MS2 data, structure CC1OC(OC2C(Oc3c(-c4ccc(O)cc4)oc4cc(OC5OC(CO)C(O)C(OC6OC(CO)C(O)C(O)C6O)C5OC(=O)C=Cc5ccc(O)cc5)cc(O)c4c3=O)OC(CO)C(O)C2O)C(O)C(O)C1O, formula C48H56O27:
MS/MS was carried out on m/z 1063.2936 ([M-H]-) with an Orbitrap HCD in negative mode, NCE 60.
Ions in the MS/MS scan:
> 30 %: 227.034; 255.029; 284.031 | 5–30 %: 117.035; 145.030; 256.036; 283.024; 285.039 | ≤ 5 %: 107.014; 151.004; 183.044; 211.039; 229.050
